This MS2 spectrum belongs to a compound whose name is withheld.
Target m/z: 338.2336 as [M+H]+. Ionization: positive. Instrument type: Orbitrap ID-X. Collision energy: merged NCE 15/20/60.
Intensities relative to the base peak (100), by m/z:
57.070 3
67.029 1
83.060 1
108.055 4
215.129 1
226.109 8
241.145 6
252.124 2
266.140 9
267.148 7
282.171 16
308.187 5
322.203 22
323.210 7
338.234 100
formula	C20H27N5
smiles	CCCCNc1cc(C)nc2nc(-c3ccc(C(C)(C)C)cc3)nn12
